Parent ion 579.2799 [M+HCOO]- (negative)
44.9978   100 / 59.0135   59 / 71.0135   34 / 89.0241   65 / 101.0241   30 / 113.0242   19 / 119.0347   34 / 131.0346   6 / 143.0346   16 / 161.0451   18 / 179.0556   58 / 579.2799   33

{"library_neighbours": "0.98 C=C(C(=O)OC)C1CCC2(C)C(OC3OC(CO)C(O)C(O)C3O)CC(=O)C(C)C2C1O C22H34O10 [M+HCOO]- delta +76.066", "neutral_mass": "534.2829", "formula": "C29H42O9", "fragments": "179.0556 C6H11O6-; 119.0347 C4H7O4-; 113.0242 C5H5O3-; 101.0241 C4H5O3-; 89.0241 C3H5O3-; 71.0135 C3H3O2-; 59.0135 C2H3O2-; 44.9978 CHO2-", "smiles": "CC12CCC3C(CC=C4CC(OC5OC(CO)C(O)C(O)C5O)CCC43C)C1(O)CCC2C1=CC(=O)OC1", "instrument": "Orbitrap ID-X", "collision_energy": "NCE 20/30/60 merged"}
